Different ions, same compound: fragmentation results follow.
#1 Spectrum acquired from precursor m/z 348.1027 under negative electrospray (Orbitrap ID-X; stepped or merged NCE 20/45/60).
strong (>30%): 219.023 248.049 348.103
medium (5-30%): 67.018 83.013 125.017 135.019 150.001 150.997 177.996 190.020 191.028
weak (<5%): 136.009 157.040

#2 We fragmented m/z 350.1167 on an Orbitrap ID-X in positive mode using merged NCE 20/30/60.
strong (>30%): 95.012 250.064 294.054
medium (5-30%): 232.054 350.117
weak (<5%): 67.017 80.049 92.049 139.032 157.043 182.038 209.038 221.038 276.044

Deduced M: 349.1100 from 348.1027 as [M-H]-, 349.1094 from 350.1167 as [M+H]+.
Q: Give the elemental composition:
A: C16H19N3O4S
Q: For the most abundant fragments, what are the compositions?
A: from the [M-H]- precursor, 248.049 C11H10N3O2S-, 219.023 C10H7N2O2S-, 191.028 C9H7N2OS-, 177.996 C8H4NO2S-, 125.017 C5H5N2S-
Q: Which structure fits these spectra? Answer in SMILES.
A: CC(C)(C)OC(=O)N1CCc2nc(NC(=O)c3ccoc3)sc2C1
